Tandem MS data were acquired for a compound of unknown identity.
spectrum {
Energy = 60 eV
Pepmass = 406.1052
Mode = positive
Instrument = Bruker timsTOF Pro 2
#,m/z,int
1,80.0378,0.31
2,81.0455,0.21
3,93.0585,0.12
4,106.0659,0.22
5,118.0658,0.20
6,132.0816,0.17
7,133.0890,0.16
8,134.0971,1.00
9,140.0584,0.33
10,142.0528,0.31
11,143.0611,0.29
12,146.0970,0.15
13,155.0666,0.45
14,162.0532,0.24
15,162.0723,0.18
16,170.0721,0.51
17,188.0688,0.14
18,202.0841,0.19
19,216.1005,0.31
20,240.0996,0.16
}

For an [M+H]+ ion, the uncharged species has mass 406.1052 - 1.0073 = 405.0979 Da.
Taking C16H18F3N3O4S from the 181 candidates at 10 ppm (+2.3 ppm error, RDBE 8).
Reading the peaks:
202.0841 C10H11F3N+, loss of C6H8N2O4S
188.0688 C9H9F3N+, loss of C7H10N2O4S
155.0666 C9H9F2+, loss of C7H10FN3O4S
140.0584 C6H8N2O2+, loss of C10H11F3NO2S
133.0890 C9H11N+, loss of C7H8F3N2O4S
Our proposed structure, COC(=O)Cn1cc(S(=O)(=O)Nc2ccc(C(C)(C)C(F)(F)F)cc2)cn1, matches the formula C16H18F3N3O4S.
